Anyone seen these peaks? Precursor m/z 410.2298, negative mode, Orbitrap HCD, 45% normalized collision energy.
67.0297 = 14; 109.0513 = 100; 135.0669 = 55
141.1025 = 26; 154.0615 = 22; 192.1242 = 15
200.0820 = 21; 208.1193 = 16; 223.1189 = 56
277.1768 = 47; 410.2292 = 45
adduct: [M-H]-
formula: C21H29N7O2
precursor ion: C21H28N7O2-
fragments: 277.1768 C13H21N6O-; 208.1193 C9H14N5O-; 192.1242 C9H14N5-; 141.1025 C7H13N2O-; 135.0669 C6H7N4-; 109.0513 C4H5N4-; 67.0297 C3H3N2-
groups: amide; tertiary amine; benzene ring; piperazine; pyrimidine
name: 4-AMINO-N-BENZYL-2-(4-{[(PROPAN-2-YL)CARBAMOYL]METHYL}PIPERAZIN-1-YL)PYRIMIDINE-5-CARBOXAMIDE
smiles: CC(C)NC(=O)CN1CCN(c2ncc(C(=O)NCc3ccccc3)c(N)n2)CC1
